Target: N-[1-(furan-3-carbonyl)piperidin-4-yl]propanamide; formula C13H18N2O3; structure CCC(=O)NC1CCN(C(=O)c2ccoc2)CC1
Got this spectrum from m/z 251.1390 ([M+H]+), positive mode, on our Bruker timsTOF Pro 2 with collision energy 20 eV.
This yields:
- over 30%: 251.1391 [C13H19N2O3+],195.1134 [C10H15N2O2+],178.0869 [C10H12NO2+],95.0132 [C5H3O2+]
- 5 to 30%: 84.0812 [C5H10N+]
- up to 5%: 139.1243 [C8H15N2+],124.0396 [C6H6NO2+]
